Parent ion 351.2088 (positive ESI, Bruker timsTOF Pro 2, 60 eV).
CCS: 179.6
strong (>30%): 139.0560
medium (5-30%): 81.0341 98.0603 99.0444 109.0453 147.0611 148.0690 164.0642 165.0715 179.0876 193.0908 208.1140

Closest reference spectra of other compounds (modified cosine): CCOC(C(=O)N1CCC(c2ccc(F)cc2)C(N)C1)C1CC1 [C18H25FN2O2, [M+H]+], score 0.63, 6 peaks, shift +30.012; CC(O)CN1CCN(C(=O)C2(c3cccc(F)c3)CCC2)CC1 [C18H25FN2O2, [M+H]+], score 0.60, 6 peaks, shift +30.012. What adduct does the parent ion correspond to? [M+H]+. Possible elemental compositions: C16H28F2N2O4 (-0.5 ppm), C19H27FN2O3 (+2.7 ppm), C16H31FN2O3S (-6.9 ppm), C24H27FO (-8.8 ppm), C17H26F4N2O (+9.7 ppm); 34 CHNOPSFCl formulas within 10 ppm. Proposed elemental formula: C19H27FN2O3. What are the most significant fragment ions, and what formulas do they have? 139.0560 C8H8FO+, 109.0453 C7H6F+, 99.0444 C5H7O2+. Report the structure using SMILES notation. CCOC1CC(C(=O)NC2CNCCC2c2ccc(OC)c(F)c2)C1.
